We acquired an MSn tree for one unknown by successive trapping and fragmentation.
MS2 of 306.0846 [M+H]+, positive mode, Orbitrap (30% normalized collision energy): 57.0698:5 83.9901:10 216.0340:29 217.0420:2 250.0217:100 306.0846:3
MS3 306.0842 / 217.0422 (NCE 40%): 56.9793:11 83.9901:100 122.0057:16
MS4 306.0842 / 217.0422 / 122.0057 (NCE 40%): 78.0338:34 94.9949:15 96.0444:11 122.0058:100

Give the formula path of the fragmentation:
C13H16N5S2+, minus C4H9S gives C9H7N5S+
Question: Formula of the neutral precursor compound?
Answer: C13H15N5S2
Question: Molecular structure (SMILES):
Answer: CC(C)(C)SCc1nnc2sc(-c3cccnc3)nn12
